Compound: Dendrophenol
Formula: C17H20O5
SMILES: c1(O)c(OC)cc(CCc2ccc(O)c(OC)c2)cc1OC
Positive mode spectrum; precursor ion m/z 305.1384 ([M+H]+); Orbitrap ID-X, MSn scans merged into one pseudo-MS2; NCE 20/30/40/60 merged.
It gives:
| m/z | rel. int. | ion |
|---|---|---|
| 65.0385 | 502 | C5H5+ |
| 66.0465 | 66 | C5H6+ |
| 77.0385 | 96 | C6H5+ |
| 79.0541 | 121 | C6H7+ |
| 91.0541 | 999 | C7H7+ |
| 93.0697 | 79 | C7H9+ |
| 94.0413 | 96 | C6H6O+ |
| 95.0490 | 70 | C6H7O+ |
| 103.0541 | 74 | C8H7+ |
| 119.0490 | 327 | C8H7O+ |
| 121.0646 | 133 | C8H9O+ |
| 123.0439 | 54 | C7H7O2+ |
| 133.0283 | 55 | C8H5O2+ |
| 136.0517 | 55 | C8H8O2+ |
| 137.0595 | 181 | C8H9O2+ |
| 151.0752 | 772 | C9H11O2+ |
| 166.0625 | 77 | C9H10O3+ |
| 167.0703 | 61 | C9H11O3+ |
| 181.0860 | 567 | C10H13O3+ |
